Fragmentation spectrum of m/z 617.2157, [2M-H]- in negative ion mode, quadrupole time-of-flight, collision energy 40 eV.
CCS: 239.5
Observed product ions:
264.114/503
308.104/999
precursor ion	C34H29N6O6-
formula	C17H15N3O3
groups	carboxylic acid, amide, benzene ring, pyridine, indole
smiles	Cc1cccc(C(=O)Nc2ccc3c(ccn3CC(=O)O)c2)n1
